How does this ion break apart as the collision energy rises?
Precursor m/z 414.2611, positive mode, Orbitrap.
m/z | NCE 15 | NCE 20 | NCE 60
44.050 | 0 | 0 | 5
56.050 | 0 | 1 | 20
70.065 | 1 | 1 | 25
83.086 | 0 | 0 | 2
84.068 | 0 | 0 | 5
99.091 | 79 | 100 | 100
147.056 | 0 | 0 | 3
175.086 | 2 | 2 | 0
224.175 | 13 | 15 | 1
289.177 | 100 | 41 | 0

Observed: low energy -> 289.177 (C14H21N6O+) base peak; high energy -> 99.091 (C5H11N2+) base peak.
1. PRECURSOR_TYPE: [M+H]+
2. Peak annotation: 289.177 C14H21N6O+, 224.175 C12H22N3O+, 99.091 C5H11N2+, 70.065 C4H8N+, 56.050 C3H6N+
3. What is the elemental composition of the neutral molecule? C21H31N7O2
4. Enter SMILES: CCOc1ccc(-n2nnnc2CN2CCN(C(=O)NC3CCCCC3)CC2)cc1
